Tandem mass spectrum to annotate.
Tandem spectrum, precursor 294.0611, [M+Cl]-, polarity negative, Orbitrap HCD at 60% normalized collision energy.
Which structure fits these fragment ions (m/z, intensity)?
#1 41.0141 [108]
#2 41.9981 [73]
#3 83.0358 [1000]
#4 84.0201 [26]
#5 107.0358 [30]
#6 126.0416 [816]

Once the [M+Cl]- adduct is accounted for, M = 294.0611 - 34.9694 = 259.0917 Da.
Filtering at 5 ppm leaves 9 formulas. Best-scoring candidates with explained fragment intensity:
C8H13N5O5 +0.1 ppm, 100%
C6H15F2N5O2S +1.0 ppm, 9%
C7H19FN3O2PS -1.0 ppm, 9%
C14H11F2N3 -1.6 ppm, 5%
C9H17N5S2 -3.2 ppm, 95%
The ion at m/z 41.9981 discriminates the candidates: C8H13N5O5 gives CNO-, while C9H17N5S2 offers no subformula.
Fragment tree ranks C8H13N5O5 first (+0.1 ppm, RDBE 5).
Main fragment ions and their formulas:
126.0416 C3H4N5O-, loss of C5H9ClO4
107.0358 C4H3N4-, loss of C4H10ClNO5
83.0358 C2H3N4-, loss of C6H10ClNO5
41.9981 CNO-, loss of C7H13ClN4O4; cyanate
Give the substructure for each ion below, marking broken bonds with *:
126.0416 *n1c(N)nc(N)nc1=O
Pretty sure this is 6-Amino-5-azacytidine, C8H13N5O5, SMILES n1c(N)nc(=O)n(C2OC(CO)C(O)C2O)c1N.
